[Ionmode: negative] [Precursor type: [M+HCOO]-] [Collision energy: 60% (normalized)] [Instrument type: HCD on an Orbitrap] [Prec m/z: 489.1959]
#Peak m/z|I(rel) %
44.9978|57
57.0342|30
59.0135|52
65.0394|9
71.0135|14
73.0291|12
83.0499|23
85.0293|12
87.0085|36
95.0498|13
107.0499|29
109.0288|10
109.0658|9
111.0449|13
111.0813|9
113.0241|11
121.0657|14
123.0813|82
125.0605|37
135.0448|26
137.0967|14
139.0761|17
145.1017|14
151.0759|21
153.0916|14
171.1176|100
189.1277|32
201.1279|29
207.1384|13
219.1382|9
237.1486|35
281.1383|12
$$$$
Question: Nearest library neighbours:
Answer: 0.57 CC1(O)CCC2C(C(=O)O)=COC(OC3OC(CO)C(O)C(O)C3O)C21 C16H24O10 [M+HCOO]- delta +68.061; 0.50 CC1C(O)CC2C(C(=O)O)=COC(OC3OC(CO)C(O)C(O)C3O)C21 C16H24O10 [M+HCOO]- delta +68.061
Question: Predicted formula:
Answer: C21H32O10
Question: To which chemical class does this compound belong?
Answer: Lipids and lipid-like molecules > Prenol lipids > Sesquiterpenoids
Question: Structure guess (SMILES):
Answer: CC(C=CC1(O)C2(C)COC1(C)CC(O)C2)=CC(=O)OC1OC(CO)C(O)C(O)C1O
